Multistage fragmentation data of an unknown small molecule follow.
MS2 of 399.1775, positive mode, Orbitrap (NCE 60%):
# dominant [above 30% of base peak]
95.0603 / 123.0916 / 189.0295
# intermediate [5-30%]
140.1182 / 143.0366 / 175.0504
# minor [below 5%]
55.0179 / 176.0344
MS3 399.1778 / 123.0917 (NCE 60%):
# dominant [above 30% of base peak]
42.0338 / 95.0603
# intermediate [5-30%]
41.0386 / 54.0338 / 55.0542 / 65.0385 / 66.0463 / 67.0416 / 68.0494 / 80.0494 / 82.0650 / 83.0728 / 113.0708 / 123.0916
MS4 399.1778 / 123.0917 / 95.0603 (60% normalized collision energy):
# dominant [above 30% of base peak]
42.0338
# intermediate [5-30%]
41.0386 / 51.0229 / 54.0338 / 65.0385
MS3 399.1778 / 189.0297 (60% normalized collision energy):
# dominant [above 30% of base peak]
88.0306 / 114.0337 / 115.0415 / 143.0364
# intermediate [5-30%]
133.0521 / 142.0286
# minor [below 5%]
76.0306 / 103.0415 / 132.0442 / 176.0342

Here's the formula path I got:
C19H23N6O4+, minus C12H12N4O4 gives C7H11N2+, minus C2H4 gives C5H7N2+
C19H23N6O4+, minus C10H18N4O gives C9H5N2O3+
Precursor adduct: [M+H]+. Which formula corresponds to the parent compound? C19H22N6O4. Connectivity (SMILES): Cc1[nH]ncc1CCCNC(=O)CCNC(=O)c1cc2cccc([N+](=O)[O-])c2[nH]1.
